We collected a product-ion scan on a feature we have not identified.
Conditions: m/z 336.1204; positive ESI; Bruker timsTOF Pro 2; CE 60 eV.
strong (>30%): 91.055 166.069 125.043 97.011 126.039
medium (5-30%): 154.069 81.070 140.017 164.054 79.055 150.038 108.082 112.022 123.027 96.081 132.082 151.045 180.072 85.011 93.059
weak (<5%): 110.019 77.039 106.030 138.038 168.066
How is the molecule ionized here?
[M+H]+
Formula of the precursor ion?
C16H22N3OS2+
Which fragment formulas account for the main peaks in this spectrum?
166.069 C9H12NS+, 125.043 C7H9S+, 97.011 C5H5S+
The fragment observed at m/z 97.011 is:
C5H5S+
Proposed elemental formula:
C16H21N3OS2
Double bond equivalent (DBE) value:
8
SMILES:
c1(NC(=O)N(C)CC2CCCc3sc(C)nc32)cscc1C
